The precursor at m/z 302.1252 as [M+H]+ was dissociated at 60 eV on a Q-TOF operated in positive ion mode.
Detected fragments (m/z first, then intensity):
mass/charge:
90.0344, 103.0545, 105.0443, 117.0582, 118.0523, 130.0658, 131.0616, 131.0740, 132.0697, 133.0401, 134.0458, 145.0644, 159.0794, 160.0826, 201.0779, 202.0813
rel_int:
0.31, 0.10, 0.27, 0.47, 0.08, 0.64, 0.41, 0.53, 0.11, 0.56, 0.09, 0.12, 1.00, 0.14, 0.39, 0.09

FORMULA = C14H15N5O3
GROUPS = carboxylic acid; urea; pyridine; pyrazole
SMILES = c1c(CNC(=O)N2CC(C(=O)O)C2)ccnc1-n1cccn1
